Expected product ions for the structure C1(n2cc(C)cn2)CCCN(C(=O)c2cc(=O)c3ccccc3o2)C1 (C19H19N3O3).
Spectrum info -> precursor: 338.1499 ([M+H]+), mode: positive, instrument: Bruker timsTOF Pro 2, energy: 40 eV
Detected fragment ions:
m/z (Th):
82.066 89.039 101.039 117.034 121.029 131.050 136.076 145.029 147.045 159.044 162.055 173.024 174.056 185.060 200.072 200.107 202.051 214.051 228.102 256.097
RelativeIntensity:
9 40 15 12 29 24 14 19 12 50 11 22 7 7 11 12 15 10 100 62
CCS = 181.1
